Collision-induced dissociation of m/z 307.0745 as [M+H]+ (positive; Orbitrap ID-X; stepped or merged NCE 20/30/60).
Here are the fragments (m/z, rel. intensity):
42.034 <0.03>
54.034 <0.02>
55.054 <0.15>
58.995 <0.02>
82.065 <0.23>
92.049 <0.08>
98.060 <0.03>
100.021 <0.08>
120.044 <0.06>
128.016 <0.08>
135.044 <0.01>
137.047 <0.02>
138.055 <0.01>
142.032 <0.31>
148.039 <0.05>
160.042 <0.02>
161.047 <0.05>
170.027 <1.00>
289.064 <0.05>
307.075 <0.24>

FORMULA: C14H14N2O4S
SMILES: Cc1nc(SCC(=O)Nc2ccc3c(c2)OCO3)oc1C
